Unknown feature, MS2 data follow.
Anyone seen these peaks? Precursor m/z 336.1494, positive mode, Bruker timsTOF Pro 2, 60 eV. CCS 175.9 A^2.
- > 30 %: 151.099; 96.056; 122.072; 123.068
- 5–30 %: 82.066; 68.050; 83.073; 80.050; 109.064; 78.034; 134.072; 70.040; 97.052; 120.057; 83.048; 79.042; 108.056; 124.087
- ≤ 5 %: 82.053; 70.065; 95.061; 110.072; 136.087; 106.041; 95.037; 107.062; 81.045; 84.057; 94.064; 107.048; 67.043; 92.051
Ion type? [M+H]+. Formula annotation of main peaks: 151.099 C7H11N4+; 122.072 C6H8N3+; 96.056 C4H6N3+; 82.066 C5H8N+; 68.050 C4H6N+. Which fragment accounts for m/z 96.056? C4H6N3+. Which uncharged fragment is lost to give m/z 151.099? C8H11NO2S. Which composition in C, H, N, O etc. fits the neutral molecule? C15H21N5O2S. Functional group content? sulfonamide, pyridine, piperidine. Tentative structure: CC(C)n1cnnc1C1CCCN(S(=O)(=O)c2cccnc2)C1. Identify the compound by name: 3-({3-[4-(propan-2-yl)-4H-1,2,4-triazol-3-yl]piperidin-1-yl}sulfonyl)pyridine.
